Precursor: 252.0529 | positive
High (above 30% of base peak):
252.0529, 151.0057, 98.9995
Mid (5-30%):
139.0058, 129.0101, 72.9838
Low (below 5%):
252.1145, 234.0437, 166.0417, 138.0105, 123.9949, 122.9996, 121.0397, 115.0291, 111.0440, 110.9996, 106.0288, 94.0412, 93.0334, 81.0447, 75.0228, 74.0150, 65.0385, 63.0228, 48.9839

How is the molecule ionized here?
[M+H]+
Formulas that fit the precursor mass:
C6H11Cl2N7 (+1.3 ppm), C11H10ClN3O2 (-2.1 ppm), C9H14FNO2S2 (+2.5 ppm), C5H10F4N3O2P (+3.8 ppm); 10 CHNOPSFCl formulas within 5 ppm
So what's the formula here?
C11H10ClN3O2
Label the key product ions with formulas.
75.0228 C6H3+
Molecular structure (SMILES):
CCc1nc(C(=O)O)nn1-c1ccccc1Cl
Instrument:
Orbitrap ID-X, MSn scans merged into one pseudo-MS2
CE:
stepped or merged NCE 20/40/45/60
